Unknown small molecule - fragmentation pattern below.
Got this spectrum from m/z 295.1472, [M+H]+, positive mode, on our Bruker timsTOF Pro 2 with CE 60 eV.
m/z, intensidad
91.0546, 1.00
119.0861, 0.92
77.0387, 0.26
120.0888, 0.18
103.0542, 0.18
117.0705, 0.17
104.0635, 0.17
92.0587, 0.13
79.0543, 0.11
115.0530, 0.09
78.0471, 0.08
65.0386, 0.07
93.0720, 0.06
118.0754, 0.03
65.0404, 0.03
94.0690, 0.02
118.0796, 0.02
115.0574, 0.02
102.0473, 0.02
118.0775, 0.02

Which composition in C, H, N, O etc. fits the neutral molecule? C15H22N2O2S
Structure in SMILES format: CC(=O)NCCNC(=O)CSCc1cc(C)ccc1C
Assigned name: 2-{[(2,5-dimethylphenyl)methyl]sulfanyl}-N-(2-acetamidoethyl)acetamide
